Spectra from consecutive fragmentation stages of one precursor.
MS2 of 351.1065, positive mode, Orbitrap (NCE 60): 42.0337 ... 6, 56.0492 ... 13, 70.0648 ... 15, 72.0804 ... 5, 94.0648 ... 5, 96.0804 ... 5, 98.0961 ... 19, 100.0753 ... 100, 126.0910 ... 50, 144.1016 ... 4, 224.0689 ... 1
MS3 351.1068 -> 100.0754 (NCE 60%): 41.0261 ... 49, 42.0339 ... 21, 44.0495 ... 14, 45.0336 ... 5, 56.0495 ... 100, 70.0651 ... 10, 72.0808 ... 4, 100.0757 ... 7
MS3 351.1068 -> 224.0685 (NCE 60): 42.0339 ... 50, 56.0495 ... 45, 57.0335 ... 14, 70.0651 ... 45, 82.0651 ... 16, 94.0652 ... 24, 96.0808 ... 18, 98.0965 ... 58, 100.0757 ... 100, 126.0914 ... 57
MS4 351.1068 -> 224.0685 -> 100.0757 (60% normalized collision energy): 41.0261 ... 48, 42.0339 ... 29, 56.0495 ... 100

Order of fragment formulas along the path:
C11H20N4O7P+ -(C6H10N3O6P)-> C5H10NO+
C11H20N4O7P+ -(C4H5N3O2)-> C7H15NO5P+ -(C2H5O4P)-> C5H10NO+
Adduct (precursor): [M+H]+. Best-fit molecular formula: C11H19N4O7P. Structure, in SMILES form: Cc1ncc([N+](=O)[O-])n1CC(CN1CCOCC1)OP(=O)(O)O. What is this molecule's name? Dextrorotation nimorazole phosphate ester.
